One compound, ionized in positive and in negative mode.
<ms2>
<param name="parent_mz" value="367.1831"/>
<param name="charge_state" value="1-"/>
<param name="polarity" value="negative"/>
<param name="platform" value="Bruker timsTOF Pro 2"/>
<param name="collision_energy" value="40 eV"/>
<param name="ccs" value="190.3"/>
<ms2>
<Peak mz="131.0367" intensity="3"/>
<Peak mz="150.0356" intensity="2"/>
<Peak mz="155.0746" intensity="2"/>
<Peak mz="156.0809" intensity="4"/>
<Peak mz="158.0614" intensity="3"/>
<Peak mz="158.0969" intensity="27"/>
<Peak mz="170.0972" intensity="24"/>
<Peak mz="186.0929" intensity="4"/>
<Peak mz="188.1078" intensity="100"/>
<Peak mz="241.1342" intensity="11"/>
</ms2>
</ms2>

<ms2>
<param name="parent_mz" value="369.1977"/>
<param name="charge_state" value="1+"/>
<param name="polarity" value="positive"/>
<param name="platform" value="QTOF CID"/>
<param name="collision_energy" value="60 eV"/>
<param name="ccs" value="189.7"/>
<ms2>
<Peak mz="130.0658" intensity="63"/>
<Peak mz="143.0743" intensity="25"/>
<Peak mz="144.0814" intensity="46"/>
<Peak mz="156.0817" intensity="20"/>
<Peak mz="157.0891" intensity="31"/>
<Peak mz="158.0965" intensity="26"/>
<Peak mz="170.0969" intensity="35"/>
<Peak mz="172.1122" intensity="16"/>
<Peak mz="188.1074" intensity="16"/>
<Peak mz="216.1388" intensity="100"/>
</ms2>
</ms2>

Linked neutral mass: 368.1904 from 367.1831 as [M-H]-, 368.1904 from 369.1977 as [M+H]+
Question: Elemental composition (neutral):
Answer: C22H25FN2O2
Question: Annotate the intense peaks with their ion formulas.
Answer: from the [M+H]+ precursor, 216.1388 C14H18NO+; 172.1122 C12H14N+; 170.0969 C12H12N+; 158.0965 C11H12N+; 157.0891 C11H11N+
Question: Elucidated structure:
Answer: c1ccc(CNC(=O)C(C)N2CC3(CCOCC3)c3ccccc32)c(F)c1
